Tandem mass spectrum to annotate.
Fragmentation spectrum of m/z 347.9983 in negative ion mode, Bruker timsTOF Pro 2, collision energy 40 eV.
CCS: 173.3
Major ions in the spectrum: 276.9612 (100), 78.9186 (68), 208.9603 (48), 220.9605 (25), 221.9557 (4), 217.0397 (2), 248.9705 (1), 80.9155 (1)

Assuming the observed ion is [M-H]-, M is 347.9983 + 1.0073 = 349.0056 Da.
The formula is C14H12BrN3O3 (-1.8 ppm, RDBE 10).
Candidate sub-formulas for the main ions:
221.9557 C9H5BrNO-, loss of C5H6N2O2
220.9605 C10H6BrO-, loss of C4H5N3O2
208.9603 C9H6BrO-, loss of C5H5N3O2
78.9186 Br-, loss of C14H11N3O3; bromide
Spectrum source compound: CCc1nonc1NC(=O)c1oc2ccc(Br)cc2c1C, C14H12BrN3O3.
